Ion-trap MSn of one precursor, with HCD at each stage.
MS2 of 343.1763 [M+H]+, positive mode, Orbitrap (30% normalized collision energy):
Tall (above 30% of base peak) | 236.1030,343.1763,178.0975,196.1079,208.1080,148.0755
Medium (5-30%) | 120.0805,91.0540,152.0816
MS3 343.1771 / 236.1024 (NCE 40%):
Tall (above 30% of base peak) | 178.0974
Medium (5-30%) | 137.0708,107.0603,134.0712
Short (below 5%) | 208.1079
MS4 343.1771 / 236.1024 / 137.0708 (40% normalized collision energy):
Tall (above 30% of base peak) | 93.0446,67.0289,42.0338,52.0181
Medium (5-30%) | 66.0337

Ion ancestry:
C18H23N4O3+, minus C7H9N gives C11H14N3O3+
Molecular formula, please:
C18H22N4O3
Annotation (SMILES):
Cc1cc(=O)n(CC(=O)N(C)c2ccccc2)c(N2CCOCC2)n1
Name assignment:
N-METHYL-2-[4-METHYL-2-(MORPHOLIN-4-YL)-6-OXO-1,6-DIHYDROPYRIMIDIN-1-YL]-N-PHENYLACETAMIDE
